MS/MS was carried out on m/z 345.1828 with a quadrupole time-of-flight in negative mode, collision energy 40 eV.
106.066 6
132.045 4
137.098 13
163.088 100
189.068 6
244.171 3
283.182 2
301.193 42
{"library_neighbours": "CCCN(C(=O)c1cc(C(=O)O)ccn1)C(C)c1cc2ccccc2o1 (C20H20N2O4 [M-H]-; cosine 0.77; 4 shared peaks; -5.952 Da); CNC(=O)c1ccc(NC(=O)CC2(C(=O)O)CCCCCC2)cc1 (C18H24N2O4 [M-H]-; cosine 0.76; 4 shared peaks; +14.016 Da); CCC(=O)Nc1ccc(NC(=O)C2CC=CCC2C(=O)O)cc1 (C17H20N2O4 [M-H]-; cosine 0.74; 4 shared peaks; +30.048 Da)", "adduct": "[M-H]-", "candidate_formulas": "C19H26N2O4 (+2.4 ppm), C19H26F4O (-5.5 ppm), C14H26F4N2O3 (+6.1 ppm); 38 CHNOPSFCl formulas within 10 ppm", "formula": "C19H26N2O4", "neutral_losses": "CO2 (carbon dioxide) to 301.193", "smiles": "CNC(=O)c1ccc(C)c(NC(=O)CC2(CC(=O)O)CCCCC2)c1"}
